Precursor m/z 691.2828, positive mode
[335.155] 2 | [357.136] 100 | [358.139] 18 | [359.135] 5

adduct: [2M+Na]+
neutral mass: 334.1463
formula: C16H22N4O2S
rdbe: 8
instrument: Bruker timsTOF Pro 2
collision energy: 20/40/60 eV combined
ccs: 246.6
